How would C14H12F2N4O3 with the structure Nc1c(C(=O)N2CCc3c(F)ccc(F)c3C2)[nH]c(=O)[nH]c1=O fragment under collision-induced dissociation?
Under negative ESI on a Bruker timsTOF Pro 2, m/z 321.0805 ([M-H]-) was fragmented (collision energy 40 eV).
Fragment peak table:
- MINOR: 83.0286 / 125.0252 / 151.0366 [C9H5F2-] / 174.0326 / 188.0500 / 203.0602 / 261.0473
- MODERATE: 83.0253 [C3H3N2O-] / 108.0208 [C4H2N3O-] / 113.0207 [C6H3F2-] / 125.0220 [C7H3F2-] / 179.0208 [C6H3N4O3-] / 231.0587 / 258.0686 [C13H9FN3O2-]
- MAJOR: 126.0312 [C4H4N3O2-] / 136.0158 [C5H2N3O2-]
